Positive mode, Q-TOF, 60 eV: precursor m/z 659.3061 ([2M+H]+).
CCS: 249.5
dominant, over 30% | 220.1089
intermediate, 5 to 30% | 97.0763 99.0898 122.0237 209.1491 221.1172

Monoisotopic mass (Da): 329.1488
Identify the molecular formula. C16H19N5O3
Groups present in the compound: amide, tertiary amine, pyridine, piperazine
Elucidated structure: CN1CCN(C(=O)c2ccc(O)nc2)CC1c1nc(C2CC2)no1
